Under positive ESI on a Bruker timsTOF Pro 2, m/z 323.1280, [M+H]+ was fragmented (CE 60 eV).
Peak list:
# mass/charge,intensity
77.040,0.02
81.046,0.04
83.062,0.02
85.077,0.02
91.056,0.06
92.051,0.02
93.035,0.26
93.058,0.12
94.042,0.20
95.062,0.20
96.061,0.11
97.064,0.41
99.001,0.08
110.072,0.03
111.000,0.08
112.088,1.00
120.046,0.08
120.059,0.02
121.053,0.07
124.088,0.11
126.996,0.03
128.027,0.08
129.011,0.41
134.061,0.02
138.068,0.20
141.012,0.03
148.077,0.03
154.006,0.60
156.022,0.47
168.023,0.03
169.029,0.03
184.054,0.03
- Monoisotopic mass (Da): 322.1197
- Ion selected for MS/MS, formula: C15H20ClN4O2+
- Key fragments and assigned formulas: 156.022 C7H7ClNO+, 154.006 C7H5ClNO+, 129.011 C6H6ClO+, 128.027 C6H7ClN+, 124.088 C6H10N3+, 112.088 C5H10N3+, 95.062 C5H7N2+, 93.035 C6H5O+
- What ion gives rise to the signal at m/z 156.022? C7H7ClNO+
- So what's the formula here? C15H19ClN4O2
- Which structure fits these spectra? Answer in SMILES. CCOc1c(Cl)cccc1NCC(=O)Nc1cc(C)nn1C
- Common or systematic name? 2-[(3-chloro-2-ethoxyphenyl)amino]-N-(1,3-dimethyl-1H-pyrazol-5-yl)acetamide
